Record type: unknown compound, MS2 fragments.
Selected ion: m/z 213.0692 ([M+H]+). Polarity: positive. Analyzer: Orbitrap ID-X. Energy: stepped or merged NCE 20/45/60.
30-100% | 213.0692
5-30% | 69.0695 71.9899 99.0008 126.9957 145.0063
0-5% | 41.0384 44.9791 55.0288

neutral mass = 212.0619
precursor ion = C9H13N2O2S+
fragments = 145.0063 C4H5N2O2S+, 126.9957 C4H3N2OS+, 99.0008 C3H3N2S+, 69.0695 C5H9+, 41.0384 C3H5+
formula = C9H12N2O2S
groups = carboxylic acid; aniline nitrogen; thiazole
smiles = O=C(O)c1csc(NC2CCCC2)n1
